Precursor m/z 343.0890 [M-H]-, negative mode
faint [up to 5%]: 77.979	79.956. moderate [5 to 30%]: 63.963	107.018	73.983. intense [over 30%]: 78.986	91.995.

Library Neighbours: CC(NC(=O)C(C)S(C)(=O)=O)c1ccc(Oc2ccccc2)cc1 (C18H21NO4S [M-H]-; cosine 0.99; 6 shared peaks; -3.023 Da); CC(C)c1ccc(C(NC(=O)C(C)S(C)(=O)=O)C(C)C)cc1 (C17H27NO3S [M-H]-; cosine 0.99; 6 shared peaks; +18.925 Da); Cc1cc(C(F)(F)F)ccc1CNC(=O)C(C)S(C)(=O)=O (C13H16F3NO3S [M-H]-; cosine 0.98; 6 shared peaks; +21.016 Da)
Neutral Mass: 344.0961
Formula: C15H21ClN2O3S
Smiles: CC(C(=O)NC1CCCN(c2ccccc2Cl)C1)S(C)(=O)=O
Name: N-[1-(2-chlorophenyl)piperidin-3-yl]-2-methanesulfonylpropanamide
Instrument: Bruker timsTOF Pro 2
Collision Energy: 60 eV
Ccs: 181.3
